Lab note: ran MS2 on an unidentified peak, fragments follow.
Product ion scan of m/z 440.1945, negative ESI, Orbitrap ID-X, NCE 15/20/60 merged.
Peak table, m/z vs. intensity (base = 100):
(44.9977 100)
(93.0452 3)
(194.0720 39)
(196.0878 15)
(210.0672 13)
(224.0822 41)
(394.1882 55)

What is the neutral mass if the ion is [M+HCOO]-? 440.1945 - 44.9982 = 395.1963 Da.
The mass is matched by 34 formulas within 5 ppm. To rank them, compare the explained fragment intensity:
C21H25N5O3 +1.4 ppm, 100%
C19H27F2N5S +2.0 ppm, 100%
C19H22FN9 -4.9 ppm, 100%
Coverage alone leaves C21H25N5O3 and C19H22FN9 tied. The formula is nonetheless C21H25N5O3 (+1.4 ppm, RDBE 12).
Annotated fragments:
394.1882 C21H24N5O3-, loss of formic acid from the adduct (CH2O2)
224.0822 C13H10N3O-, loss of C9H16N2O4
210.0672 C12H8N3O-, loss of C10H18N2O4
196.0878 C12H10N3-, loss of C10H16N2O5
194.0720 C12H8N3-, loss of C10H18N2O5
Fragments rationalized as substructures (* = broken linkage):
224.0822 *Cn1c(=O)n(-c2ccccc2)c2ncccc21
210.0672 *n1c(=O)n(-c2ccccc2)c2ncccc21
Top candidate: N-[3-(MORPHOLIN-4-YL)PROPYL]-2-{2-OXO-3-PHENYL-1H,2H,3H-IMIDAZO[4,5-B]PYRIDIN-1-YL}ACETAMIDE, C21H25N5O3, SMILES O=C(Cn1c(=O)n(-c2ccccc2)c2ncccc21)NCCCN1CCOCC1
